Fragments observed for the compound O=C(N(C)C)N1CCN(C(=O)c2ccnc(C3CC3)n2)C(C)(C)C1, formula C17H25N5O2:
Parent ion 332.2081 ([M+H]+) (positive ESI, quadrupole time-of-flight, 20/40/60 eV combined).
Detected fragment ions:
72.045 [0.31] (C3H6NO+)
92.050 [0.03] (C6H6N+)
98.097 [0.04] (C6H12N+)
111.092 [0.03] (C6H11N2+)
119.061 [0.31] (C7H7N2+)
121.076 [0.42] (C7H9N2+)
124.076 [0.04] (C7H10NO+)
135.092 [0.06] (C8H11N2+)
143.118 [0.03] (C7H15N2O+)
146.072 [0.05] (C8H8N3+)
169.134 [0.07] (C9H17N2O+)
190.098 [0.22] (C10H12N3O+)
243.161 [0.81] (C14H19N4+)
259.156 [0.04] (C14H19N4O+)
287.151 [0.44] (C15H19N4O2+)
332.208 [1.00] (C17H26N5O2+)
Collision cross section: 185.1
